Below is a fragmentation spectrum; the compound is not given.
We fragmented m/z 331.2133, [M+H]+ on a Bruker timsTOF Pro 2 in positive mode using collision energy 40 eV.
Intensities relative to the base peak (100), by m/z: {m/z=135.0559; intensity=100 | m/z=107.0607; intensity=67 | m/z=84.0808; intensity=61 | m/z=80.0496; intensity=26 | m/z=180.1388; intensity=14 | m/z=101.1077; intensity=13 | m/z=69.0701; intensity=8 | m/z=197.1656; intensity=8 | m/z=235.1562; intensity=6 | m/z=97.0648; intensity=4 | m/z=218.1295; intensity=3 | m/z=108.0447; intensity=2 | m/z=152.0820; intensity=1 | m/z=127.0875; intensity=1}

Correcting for [M+H]+, the parent compound comes out at 331.2133 - 1.0073 = 330.2060 Da.
Note: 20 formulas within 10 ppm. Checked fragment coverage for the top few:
C18H26N4O2 +1.4 ppm, 100%
C15H27FN4O3 -2.1 ppm, 65%
C16H31N2O3P -3.7 ppm, 65%
C11H23FN10O +6.0 ppm, 100%
Fragment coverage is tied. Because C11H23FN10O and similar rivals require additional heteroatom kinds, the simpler C18H26N4O2 is chosen (+1.4 ppm; RDBE 8).
Can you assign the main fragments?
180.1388 C11H18NO+, loss of C7H9N3O
135.0559 C7H7N2O+, loss of C11H20N2O
107.0607 C6H7N2+, loss of C12H20N2O2
101.1077 C5H13N2+, loss of C13H14N2O2
84.0808 C5H10N+, loss of C13H17N3O2; tetrahydropyridinium (piperidine type)
80.0496 C5H6N+, loss of C13H21N3O2
69.0701 C5H9+, loss of C13H18N4O2
The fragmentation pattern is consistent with O=C(NC1CCCN(C(=O)C2CCCC2)C1)c1c[nH]nc1C1CC1, formula C18H26N4O2.
